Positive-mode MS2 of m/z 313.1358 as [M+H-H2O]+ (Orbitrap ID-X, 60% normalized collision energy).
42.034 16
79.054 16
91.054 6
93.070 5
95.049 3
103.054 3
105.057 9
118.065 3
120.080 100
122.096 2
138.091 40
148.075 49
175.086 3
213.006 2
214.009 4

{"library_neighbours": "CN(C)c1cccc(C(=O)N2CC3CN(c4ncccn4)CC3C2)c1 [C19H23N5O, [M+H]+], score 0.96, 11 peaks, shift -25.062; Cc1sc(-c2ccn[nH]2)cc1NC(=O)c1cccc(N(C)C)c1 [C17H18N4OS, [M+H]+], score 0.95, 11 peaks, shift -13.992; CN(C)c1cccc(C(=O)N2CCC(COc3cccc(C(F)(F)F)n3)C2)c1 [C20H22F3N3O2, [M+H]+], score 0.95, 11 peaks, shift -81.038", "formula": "C18H22N2O2S", "fragments": "148.075 C9H10NO+; 120.080 C8H10N+; 105.057 C7H7N+; 79.054 C6H7+; 42.034 C2H4N+", "smiles": "CN(C)c1cccc(C(=O)NCC2(O)CCCc3sccc32)c1"}
